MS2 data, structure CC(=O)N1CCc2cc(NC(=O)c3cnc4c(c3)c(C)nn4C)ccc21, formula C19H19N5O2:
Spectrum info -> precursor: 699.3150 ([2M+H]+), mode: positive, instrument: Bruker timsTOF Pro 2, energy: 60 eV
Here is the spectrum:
above 30% of base peak: m/z 350.1618, 174.0676
5-30%: m/z 308.1526, 148.0865
below 5%: m/z 78.0347
CCS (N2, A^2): 260.2
